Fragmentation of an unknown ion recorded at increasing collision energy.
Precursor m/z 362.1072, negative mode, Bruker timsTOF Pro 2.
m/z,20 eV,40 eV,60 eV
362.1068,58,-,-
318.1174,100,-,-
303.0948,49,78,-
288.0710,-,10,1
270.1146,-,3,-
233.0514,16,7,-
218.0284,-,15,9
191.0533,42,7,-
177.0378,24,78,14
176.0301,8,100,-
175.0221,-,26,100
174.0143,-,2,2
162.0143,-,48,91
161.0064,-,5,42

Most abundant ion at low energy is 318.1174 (C17H20NO3S-); at high energy it is 175.0221 (C10H7OS-).
Precursor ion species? [M-H]-
Major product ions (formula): 318.1174 C17H20NO3S-; 303.0948 C16H17NO3S-; 288.0710 C15H14NO3S-; 218.0284 C11H8NO2S-; 177.0378 C10H9OS-; 176.0301 C10H8OS-; 175.0221 C10H7OS-; 162.0143 C9H6OS-
Formula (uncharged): C18H21NO5S
SMILES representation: COc1ccc2sc(C(=O)N(CC(=O)O)C3CCOCC3)c(C)c2c1
Which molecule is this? 2-[1-(5-methoxy-3-methyl-1-benzothiophen-2-yl)-N-(oxan-4-yl)formamido]acetic acid
